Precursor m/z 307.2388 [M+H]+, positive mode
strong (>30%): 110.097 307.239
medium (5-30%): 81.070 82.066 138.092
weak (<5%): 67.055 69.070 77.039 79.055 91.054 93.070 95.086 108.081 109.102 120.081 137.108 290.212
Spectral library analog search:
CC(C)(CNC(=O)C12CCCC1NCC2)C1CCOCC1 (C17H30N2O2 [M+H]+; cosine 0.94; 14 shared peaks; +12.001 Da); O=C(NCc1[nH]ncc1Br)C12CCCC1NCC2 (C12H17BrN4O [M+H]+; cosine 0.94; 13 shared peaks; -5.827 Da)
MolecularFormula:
C18H30N2O2
Which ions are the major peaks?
138.092 C8H12NO+; 110.097 C7H12N+; 82.066 C5H8N+
Molecule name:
rac-(3aR,6aS)-N-{3-oxaspiro[5.5]undecan-9-yl}-octahydrocyclopenta[b]pyrrole-3a-carboxamide
Structure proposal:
O=C(NC1CCC2(CCOCC2)CC1)C12CCCC1NCC2
Instrument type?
Bruker timsTOF Pro 2
Energy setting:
20/40/60 eV combined
CCS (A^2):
186.7
